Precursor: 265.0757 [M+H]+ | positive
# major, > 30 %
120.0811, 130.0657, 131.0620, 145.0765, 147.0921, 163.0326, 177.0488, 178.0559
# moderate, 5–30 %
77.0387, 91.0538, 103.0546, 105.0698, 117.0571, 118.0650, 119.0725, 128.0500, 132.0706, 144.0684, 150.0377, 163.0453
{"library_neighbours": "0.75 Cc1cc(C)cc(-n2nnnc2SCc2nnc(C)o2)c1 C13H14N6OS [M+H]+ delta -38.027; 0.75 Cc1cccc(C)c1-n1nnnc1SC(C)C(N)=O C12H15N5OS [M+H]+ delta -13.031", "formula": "C11H12N4O2S", "rdbe": "8", "groups": "carboxylic acid, thioether, benzene ring", "smiles": "Cc1ccc(C)c(-n2nnnc2SCC(=O)O)c1", "name": "2-{[1-(2,5-dimethylphenyl)-1H-1,2,3,4-tetrazol-5-yl]sulfanyl}acetic acid", "instrument": "Bruker timsTOF Pro 2", "collision_energy": "40 eV", "ccs": "155.5"}
